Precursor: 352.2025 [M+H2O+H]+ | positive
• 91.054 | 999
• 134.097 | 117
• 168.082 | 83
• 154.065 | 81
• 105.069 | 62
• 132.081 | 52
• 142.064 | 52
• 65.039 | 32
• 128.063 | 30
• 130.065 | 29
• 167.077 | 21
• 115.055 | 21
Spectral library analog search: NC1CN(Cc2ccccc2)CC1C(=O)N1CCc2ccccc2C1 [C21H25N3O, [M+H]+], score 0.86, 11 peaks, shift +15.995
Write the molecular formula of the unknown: C18H24FN3O2
What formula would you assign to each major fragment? 142.064 C10H8N+, 134.097 C9H12N+, 132.081 C9H10N+, 91.054 C7H7+, 65.039 C5H5+
Substructures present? amide; lactam; tertiary amine; benzene ring; piperidine; aryl fluoride
What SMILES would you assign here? O=C(NC1CCCN(Cc2ccc(F)cc2)C1)C1CCCC(=O)N1
Which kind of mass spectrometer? Bruker timsTOF Pro 2
Collision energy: 60 eV
Collision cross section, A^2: 187.6
